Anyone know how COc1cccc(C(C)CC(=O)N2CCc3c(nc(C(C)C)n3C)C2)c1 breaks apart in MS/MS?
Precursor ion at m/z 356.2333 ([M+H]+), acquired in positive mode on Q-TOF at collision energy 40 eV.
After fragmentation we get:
strong (>30%): 180.150 [C10H18N3+] 135.081 [C9H11O+] 151.123 [C9H15N2+]
medium (5-30%): 163.124 [C10H15N2+] 356.233 [C21H30N3O2+] 139.123 [C8H15N2+] 178.134 [C10H16N3+]
weak (<5%): 220.144 [C12H18N3O+] 105.070 [C8H9+] 148.100 [C9H12N2+] 121.065 [C8H9O+] 177.092 [C11H13O2+] 111.092 149.098 [C10H13O+] 206.129 [C11H16N3O+] 138.115 [C8H14N2+]
